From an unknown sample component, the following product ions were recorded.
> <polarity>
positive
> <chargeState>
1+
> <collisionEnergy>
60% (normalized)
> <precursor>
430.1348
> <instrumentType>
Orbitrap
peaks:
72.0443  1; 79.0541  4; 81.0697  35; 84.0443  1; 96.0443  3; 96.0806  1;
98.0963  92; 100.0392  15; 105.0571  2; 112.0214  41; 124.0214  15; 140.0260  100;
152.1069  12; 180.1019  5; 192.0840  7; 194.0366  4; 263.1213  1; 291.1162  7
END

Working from [M+H]+: M = 430.1348 - 1.0073 = 429.1275 Da.
Note: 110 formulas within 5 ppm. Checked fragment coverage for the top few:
C21H24N3O3PS -0.2 ppm, 100%
C22H24ClN3O2S -0.6 ppm, 100%
C17H21F2N5O4S -1.7 ppm, 100%
Fragment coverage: C22H24ClN3O2S equals C21H24N3O3PS. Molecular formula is C22H24ClN3O2S (-0.6 ppm, RDBE 12).
Explaining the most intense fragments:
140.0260 C7H7ClN+, loss of C15H18N2O2S
124.0214 C6H6NS+, loss of C16H19ClN2O2
112.0214 C5H6NS+, loss of C17H19ClN2O2
98.0963 C6H12N+, loss of C16H13ClN2O2S
81.0697 C6H9+, loss of C16H16ClN3O2S
Substructure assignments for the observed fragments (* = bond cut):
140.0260 *CN(*)c1ccc(Cl)cc1
124.0214 *CSc1ccccn1
112.0214 *Sc1ccccn1
98.0963 *CC1CCN(*)CC1
The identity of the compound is c1cccnc1SCC1CCN(C(=O)C2CC(=O)N(c3ccc(Cl)cc3)C2)CC1, formula C22H24ClN3O2S.
